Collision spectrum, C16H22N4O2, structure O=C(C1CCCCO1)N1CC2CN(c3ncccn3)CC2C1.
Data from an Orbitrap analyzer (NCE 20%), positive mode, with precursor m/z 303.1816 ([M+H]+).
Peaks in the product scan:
85.065 12 C5H9O+
140.107 2 C8H14NO+
191.129 19 C10H15N4+
275.187 2 C15H23N4O+
285.171 3 C16H21N4O+
303.182 100 C16H23N4O2+
